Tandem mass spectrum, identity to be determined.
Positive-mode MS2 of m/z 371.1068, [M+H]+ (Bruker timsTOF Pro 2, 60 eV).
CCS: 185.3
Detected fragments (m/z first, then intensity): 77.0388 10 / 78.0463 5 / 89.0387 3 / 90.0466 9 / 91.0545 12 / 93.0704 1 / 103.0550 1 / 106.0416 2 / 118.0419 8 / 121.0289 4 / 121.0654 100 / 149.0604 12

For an [M+H]+ ion, the uncharged species has mass 371.1068 - 1.0073 = 370.0995 Da.
How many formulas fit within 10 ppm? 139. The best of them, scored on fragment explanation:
C27H14O2 +0.4 ppm, 100%
C19H15F5O2 +0.8 ppm, 100%
C20H14N6S -1.5 ppm, 100%
C19H18N2O4S +2.1 ppm, 100%
Fragment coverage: C19H18N2O4S equals C27H14O2. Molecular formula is C19H18N2O4S (+2.1 ppm, RDBE 12).
Going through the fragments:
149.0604 C9H9O2+, loss of C10H10N2O2S
121.0654 C8H9O+, loss of C11H10N2O3S
118.0419 C8H6O+, loss of C11H13N2O3S
91.0545 C7H7+, loss of C12H12N2O4S; benzyl/tropylium
90.0466 C7H6+, loss of C12H13N2O4S
78.0463 C6H6+, loss of C13H13N2O4S
77.0388 C6H5+, loss of C13H14N2O4S; phenyl
The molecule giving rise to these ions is C(Sc1nnc(-c2ccccc2OCC)o1)c1ccc(C(=O)OC)cc1 (C19H18N2O4S).
